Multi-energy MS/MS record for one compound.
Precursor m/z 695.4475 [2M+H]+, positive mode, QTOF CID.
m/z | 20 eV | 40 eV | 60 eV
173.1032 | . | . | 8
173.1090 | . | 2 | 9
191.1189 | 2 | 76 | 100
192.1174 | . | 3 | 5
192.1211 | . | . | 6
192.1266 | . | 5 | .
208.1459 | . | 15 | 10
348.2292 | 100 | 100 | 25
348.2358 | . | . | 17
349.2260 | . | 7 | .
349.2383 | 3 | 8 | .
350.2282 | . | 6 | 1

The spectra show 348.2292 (C19H30N3O3+) as the strongest signal at low energy, with 191.1189 (C11H15N2O+) taking its place at high energy.
FRAGMENTS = 348.2292 C19H30N3O3+, 208.1459 C11H18N3O+, 191.1189 C11H15N2O+
FORMULA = C19H29N3O3
SMILES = Cn1cc(C(=O)NC2CCOC3(CCOC3)C2)c(C2CCCCC2)n1
